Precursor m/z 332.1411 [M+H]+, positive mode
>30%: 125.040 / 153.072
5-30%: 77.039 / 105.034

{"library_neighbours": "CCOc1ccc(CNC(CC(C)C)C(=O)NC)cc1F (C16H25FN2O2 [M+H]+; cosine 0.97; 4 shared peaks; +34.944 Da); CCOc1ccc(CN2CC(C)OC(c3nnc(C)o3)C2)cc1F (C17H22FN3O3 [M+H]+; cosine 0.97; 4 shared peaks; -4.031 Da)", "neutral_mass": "331.1332", "formula": "C17H18FN3O3", "fragments": "153.072 C9H10FO+, 125.040 C7H6FO+, 105.034 C7H5O+, 77.039 C6H5+", "diagnostic_ions": "77.039 = phenyl", "smiles": "CCOc1ccc(CNC(=O)c2cc(=O)[nH]c(C3CC3)n2)cc1F", "name": "2-cyclopropyl-N-[(4-ethoxy-3-fluorophenyl)methyl]-6-oxo-1,6-dihydropyrimidine-4-carboxamide", "instrument": "Bruker timsTOF Pro 2", "collision_energy": "20/40/60 eV combined", "ccs": "188.7"}
